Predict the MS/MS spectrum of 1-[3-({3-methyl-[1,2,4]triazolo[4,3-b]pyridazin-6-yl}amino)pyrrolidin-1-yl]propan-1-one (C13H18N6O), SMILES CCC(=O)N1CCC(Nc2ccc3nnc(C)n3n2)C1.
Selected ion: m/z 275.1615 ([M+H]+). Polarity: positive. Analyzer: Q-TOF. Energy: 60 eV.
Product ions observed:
68.050 13
70.066 89
81.046 11
121.064 14
126.092 38
135.067 75
150.078 100
176.094 16
